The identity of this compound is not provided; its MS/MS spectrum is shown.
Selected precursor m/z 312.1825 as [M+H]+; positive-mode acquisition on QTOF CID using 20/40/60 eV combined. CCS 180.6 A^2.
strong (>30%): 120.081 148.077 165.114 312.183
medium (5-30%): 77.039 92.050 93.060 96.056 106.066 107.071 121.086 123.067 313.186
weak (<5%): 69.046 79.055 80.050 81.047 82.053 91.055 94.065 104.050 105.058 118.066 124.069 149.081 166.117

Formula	C17H21N5O
Groups	pyridine; pyrazole
Smiles	Cc1cncc(CCc2nc(-c3cn(C)nc3C(C)C)no2)c1
Name	3-methyl-5-(2-{3-[1-methyl-3-(propan-2-yl)-1H-pyrazol-4-yl]-1,2,4-oxadiazol-5-yl}ethyl)pyridine
